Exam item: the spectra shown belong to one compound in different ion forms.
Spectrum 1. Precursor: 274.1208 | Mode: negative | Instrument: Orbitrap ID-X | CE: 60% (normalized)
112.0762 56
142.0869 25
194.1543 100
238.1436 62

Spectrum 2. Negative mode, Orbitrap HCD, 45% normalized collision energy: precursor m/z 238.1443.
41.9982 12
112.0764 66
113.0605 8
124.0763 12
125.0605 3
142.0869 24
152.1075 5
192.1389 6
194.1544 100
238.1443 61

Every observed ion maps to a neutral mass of 239.1514 from 274.1208 as [M+Cl]-, 239.1516 from 238.1443 as [M-H]-.
1. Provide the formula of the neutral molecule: C13H21NO3
2. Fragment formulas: from the [M-H]- precursor, 194.1544 C12H20NO-, 142.0869 C7H12NO2-, 124.0763 C7H10NO-, 112.0764 C6H10NO-, 41.9982 CNO-
3. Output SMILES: O=C(O)C1CCC(NC(=O)C2CCCC2)CC1
